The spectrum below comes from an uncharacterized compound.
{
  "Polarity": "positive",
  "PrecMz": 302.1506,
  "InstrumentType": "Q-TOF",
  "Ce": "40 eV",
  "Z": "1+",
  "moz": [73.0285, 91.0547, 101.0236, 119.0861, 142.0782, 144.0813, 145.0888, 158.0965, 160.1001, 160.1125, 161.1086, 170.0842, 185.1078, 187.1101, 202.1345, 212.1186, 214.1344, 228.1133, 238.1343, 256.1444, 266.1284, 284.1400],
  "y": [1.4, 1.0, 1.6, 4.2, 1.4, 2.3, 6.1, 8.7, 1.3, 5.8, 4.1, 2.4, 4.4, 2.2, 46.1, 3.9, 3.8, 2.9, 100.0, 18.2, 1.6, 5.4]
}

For [M+H]+ the neutral molecule weighs 302.1506 - 1.0073 = 301.1433.
Formula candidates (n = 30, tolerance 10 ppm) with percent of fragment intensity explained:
C16H19N3O3 +2.3 ppm, 99%
C14H16FN7 -6.0 ppm, 96%
C16H19F4N -6.8 ppm, 71%
C11H17F2N7O -9.8 ppm, 96%
No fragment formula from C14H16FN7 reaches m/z 284.1400, yet C16H19N3O3 explains it as C16H18N3O2+.
Fragment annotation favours C16H19N3O3, with a +2.3 ppm error and RDBE of 9.
Breaking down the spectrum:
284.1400 C16H18N3O2+, loss of water (H2O)
256.1444 C15H18N3O+, loss of formic acid (or H2O + CO) (CH2O2)
238.1343 C15H16N3+, loss of CH4O3
214.1344 C13H16N3+, loss of C3H4O3
212.1186 C13H14N3+, loss of C3H6O3
202.1345 C12H16N3+, loss of C4H4O3
185.1078 C12H13N2+, loss of C4H7NO3
119.0861 C9H11+, loss of C7H9N3O3
Solution: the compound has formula C16H19N3O3 and SMILES c1(-c2cc(NC(=O)CCC(=O)O)[nH]n2)cc(C)c(C)cc1C.
